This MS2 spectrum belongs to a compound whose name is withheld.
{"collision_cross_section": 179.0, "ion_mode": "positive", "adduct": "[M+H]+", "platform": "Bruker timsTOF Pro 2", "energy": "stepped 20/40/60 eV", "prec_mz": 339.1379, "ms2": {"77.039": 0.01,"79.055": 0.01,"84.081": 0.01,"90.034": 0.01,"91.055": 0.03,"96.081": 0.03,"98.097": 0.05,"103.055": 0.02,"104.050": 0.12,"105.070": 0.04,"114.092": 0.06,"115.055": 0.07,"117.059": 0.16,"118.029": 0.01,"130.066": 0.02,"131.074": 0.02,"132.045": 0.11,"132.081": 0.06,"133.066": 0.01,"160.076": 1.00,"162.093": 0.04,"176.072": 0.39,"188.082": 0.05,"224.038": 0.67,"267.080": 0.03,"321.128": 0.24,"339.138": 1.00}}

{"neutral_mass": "338.1300", "formula": "C16H22N2O4S", "rdbe": "7", "groups": "lactam, alcohol, sulfonamide, benzene ring, piperidine", "smiles": "O=C1CCCN1c1ccc(S(=O)(=O)N2CCCC(CO)C2)cc1"}
